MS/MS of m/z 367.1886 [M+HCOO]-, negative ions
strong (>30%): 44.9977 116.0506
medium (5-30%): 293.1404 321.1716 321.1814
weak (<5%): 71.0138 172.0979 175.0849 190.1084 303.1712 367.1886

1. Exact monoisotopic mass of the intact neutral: 322.1893
2. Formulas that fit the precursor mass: C14H27FN2O5 (0.0 ppm), C17H26N2O4 (+3.5 ppm), C15H23FN6O (-4.2 ppm); 13 CHNOPSFCl formulas within 5 ppm
3. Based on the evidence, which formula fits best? C17H26N2O4
4. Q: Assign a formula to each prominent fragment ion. 321.1814 C17H25N2O4-, 190.1084 C8H16NO4-, 116.0506 C8H6N-
5. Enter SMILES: COCC(O)CN(CCO)CC(O)Cn1ccc2ccccc21
6. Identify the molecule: 1-[(2-HYDROXY-3-METHOXYPROPYL)(2-HYDROXYETHYL)AMINO]-3-(1H-INDOL-1-YL)PROPAN-2-OL
7. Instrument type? Orbitrap ID-X, MSn scans merged into one pseudo-MS2
8. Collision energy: stepped or merged NCE 15/20/40/60
